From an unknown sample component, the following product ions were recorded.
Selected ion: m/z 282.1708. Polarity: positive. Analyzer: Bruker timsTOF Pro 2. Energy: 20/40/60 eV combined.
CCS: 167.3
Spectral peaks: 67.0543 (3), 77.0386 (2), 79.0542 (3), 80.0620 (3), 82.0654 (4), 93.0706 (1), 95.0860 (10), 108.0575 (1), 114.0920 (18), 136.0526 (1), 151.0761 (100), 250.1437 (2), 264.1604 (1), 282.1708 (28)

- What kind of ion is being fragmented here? [M+H]+
- exact_mass_neutral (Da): 281.1627
- What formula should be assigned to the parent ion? C15H24NO4+
- Which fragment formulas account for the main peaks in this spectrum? 151.0761 C9H11O2+, 114.0920 C6H12NO+, 95.0860 C7H11+, 82.0654 C5H8N+, 80.0620 C6H8+
- m/z 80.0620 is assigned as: C6H8+
- How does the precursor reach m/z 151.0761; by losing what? C6H13NO2
- Suggest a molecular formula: C15H23NO4
- Number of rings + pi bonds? 5
- Which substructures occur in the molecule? amide; alcohol; methoxy; pyrrolidine; furan
- Which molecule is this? [(2S,4R)-1-(4,5-diethylfuran-2-carbonyl)-4-methoxypyrrolidin-2-yl]methanol
- Output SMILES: CCc1cc(C(=O)N2CC(OC)CC2CO)oc1CC
